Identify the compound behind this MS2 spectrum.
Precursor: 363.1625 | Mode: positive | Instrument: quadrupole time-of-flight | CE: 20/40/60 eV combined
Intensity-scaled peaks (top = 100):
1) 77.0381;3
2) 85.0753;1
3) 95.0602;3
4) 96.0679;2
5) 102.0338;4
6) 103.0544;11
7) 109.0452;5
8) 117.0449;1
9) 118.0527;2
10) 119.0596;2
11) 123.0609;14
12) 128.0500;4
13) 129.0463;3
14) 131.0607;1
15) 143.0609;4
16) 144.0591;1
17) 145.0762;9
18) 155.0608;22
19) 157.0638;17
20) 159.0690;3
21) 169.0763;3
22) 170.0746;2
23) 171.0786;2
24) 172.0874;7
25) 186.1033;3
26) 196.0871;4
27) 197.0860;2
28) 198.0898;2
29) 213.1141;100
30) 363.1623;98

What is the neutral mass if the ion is [M+H]+? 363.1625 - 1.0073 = 362.1552 Da.
Accurate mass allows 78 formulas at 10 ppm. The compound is C21H19FN4O (+2.6 ppm, 14 rings plus double bonds).
Main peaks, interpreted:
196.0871 C12H10N3+, loss of C9H10FNO
128.0500 C9H6N+, loss of C12H14FN3O
123.0609 C8H8F+, loss of C13H12N4O
109.0452 C7H6F+, loss of C14H14N4O; fluorobenzyl
103.0544 C8H7+, loss of C13H13FN4O
102.0338 C7H4N+, loss of C14H16FN3O
77.0381 C6H5+, loss of C15H15FN4O; phenyl
Candidate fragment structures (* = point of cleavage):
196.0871 *c1c(C)c(C)nn1-c1ccc(C#N)cc1
123.0609 *CCc1cccc(F)c1
109.0452 *Cc1cccc(F)c1
103.0544 *CCc1cccc(*)c1
Confirmed: Cc1nn(-c2ccc(C#N)cc2)c(NC(=O)CCc2cccc(F)c2)c1C (C21H19FN4O).
